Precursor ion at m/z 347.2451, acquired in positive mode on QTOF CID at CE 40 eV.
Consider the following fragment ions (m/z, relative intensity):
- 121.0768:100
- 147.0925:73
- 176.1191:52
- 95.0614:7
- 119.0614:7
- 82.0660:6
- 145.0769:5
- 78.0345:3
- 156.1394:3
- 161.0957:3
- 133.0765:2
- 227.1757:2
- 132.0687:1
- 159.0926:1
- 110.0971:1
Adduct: [M+H]+
Formula: C19H30N4O2
Fragments: 176.1191 C10H14N3+; 147.0925 C9H11N2+; 121.0768 C7H9N2+
Groups: amide, tertiary amine, pyridine, piperidine, piperazine
Smiles: CCOCC1CCN(C(=O)CN2CCN(c3ccccn3)CC2)CC1
